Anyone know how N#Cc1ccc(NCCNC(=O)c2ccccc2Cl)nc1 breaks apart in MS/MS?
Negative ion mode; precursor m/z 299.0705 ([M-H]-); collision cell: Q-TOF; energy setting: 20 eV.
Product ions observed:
Mid-size peaks [5-30%]	223.039
Big peaks [>30%]	118.041, 187.063, 299.071
Ion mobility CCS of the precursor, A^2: 168.7
